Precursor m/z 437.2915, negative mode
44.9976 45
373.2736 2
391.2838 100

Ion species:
[M+HCOO]-
Which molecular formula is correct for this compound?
C24H40O4
Compound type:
Bile acids, alcohols and derivatives
Which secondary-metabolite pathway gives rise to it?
Terpenoids > Steroids > Cholane steroids
Identify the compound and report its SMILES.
CC(CCC(=O)O)C1CCC2C3CC(O)C4CC(O)CCC4(C)C3CCC12C
Any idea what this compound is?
Hyodeoxycholic acid
Instrument:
Orbitrap ID-X
Energy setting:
NCE 60
